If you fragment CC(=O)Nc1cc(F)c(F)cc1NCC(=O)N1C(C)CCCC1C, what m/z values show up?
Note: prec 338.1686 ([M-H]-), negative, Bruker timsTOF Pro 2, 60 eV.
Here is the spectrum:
#M/Z,Rel. Int.,label
110.0973,22,C7H12N-
113.0146,68,
128.0321,21,C6H4F2N-
133.0209,67,C7H2FN2-
138.0163,37,C7H2F2N-
142.0346,28,C6H4F2N2-
153.0270,1000,C7H3F2N2-
167.0420,32,C8H5F2N2-
169.0222,33,C7H3F2N2O-
CCS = 176.7
